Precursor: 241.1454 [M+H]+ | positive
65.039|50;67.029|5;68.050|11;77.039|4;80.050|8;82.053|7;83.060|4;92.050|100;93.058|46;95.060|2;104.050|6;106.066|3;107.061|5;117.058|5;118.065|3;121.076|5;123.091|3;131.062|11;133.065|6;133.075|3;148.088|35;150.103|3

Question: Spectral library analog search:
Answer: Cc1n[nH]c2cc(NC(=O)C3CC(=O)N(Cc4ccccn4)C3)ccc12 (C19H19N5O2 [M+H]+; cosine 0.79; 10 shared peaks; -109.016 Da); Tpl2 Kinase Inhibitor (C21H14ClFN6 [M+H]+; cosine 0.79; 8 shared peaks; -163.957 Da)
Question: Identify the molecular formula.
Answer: C14H16N4
Question: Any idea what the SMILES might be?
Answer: Cc1cc(NCc2ccncc2)nc(C2CC2)n1
Question: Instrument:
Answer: Bruker timsTOF Pro 2
Question: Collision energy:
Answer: 60 eV
Question: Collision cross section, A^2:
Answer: 160.6
